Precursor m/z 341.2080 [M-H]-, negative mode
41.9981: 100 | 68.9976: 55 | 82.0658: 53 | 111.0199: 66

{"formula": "C17H30N2O5", "class": "Epoxides / Oxirane carboxylic acids and derivatives", "smiles": "CCOC(=O)C1OC1C(=O)NC(CC(C)C)C(=O)NCCC(C)C", "name": "Aloxistatin", "instrument": "Orbitrap ID-X", "collision_energy": "60% (normalized)"}
